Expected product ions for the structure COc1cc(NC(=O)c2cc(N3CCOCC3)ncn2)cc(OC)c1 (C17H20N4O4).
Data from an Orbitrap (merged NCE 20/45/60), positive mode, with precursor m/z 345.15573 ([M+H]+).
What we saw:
mz,intensity
66.03359,3
67.02884,6
68.04929,2
79.05402,2
81.04450,3
82.06493,2
92.02548,2
93.04450,8
95.04892,10
107.01259,2
109.07585,3
122.03609,20
125.05955,4
137.07084,100
155.07018,12
166.09755,3
180.06565,4
327.14512,19
345.15535,60
